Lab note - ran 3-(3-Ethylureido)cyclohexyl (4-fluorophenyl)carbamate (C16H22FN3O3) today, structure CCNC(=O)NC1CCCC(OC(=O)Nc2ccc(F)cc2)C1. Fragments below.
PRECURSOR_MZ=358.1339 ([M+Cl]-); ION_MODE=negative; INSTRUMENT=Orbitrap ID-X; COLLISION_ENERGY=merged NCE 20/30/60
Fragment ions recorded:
[114.0918 0.41]
[185.1289 1.00] "C9H17N2O2-"
[322.1577 0.24] "C16H21FN3O3-"
[358.1341 0.32]
